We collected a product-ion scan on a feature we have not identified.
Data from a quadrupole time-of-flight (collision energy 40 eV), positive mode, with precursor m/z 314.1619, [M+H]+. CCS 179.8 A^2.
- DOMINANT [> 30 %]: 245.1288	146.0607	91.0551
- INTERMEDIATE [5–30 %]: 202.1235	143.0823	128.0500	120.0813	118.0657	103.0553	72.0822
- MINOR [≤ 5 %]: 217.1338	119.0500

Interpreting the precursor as [M+H]+ gives M = 314.1619 - 1.0073, i.e. 313.1546 Da.
Only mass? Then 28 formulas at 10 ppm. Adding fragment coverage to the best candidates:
C13H20FN5O3 -1.3 ppm, 55%
C8H21ClFN9O +1.5 ppm, 59%
C16H19N5O2 +2.4 ppm, 77%
C14H24N3O3P -2.9 ppm, 74%
Tied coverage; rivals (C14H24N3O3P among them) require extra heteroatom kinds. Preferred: C16H19N5O2, +2.4 ppm, RDBE 10.
Top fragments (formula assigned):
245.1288 C14H17N2O2+, loss of C2H3N3
146.0607 C9H8NO+, loss of C7H12N4O
128.0500 C9H6N+, loss of C7H14N4O2
118.0657 C8H8N+, loss of C8H12N4O2
91.0551 C7H7+, loss of C9H13N5O2; benzyl/tropylium
Pieces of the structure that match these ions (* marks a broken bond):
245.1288 *Cc1ccc(CN2C(=O)NC(C(C)C)C2=O)cc1
Everything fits CC(C)C1NC(=O)N(Cc2ccc(Cn3cncn3)cc2)C1=O, a C16H19N5O2 molecule.
